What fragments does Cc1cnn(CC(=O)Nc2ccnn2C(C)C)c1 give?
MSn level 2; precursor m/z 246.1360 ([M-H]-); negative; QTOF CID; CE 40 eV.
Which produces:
246.138 2 C12H16N5O-
204.089 21 C9H10N5O-
124.087 2 C6H10N3-
121.041 48 C6H5N2O-
108.056 2 C5H6N3-
108.020 100 C4H2N3O-
93.046 5 C5H5N2-
82.041 98 C3H4N3-
81.046 31 C4H5N2-
Ion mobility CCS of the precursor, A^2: 161.7
